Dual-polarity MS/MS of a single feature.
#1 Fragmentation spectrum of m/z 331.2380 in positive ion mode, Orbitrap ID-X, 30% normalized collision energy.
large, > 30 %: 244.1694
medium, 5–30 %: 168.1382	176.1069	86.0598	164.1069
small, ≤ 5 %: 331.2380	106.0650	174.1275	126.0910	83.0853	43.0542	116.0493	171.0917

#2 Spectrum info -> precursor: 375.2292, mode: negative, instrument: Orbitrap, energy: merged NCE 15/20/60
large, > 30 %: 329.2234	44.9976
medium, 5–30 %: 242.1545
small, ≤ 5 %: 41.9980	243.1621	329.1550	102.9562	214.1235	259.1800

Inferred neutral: 330.2307 from 331.2380 as [M+H]+; 330.2310 from 375.2292 as [M+HCOO]-
1. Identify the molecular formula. C20H30N2O2
2. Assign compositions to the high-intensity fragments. from the [M+H]+ precursor, 244.1694 C16H22NO+; 176.1069 C11H14NO+; 168.1382 C10H18NO+; 164.1069 C10H14NO+; 86.0598 C4H8NO+
3. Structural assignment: CC(C)NC(=O)C1(c2ccc(NC(=O)C(C)C)cc2)CCCCC1
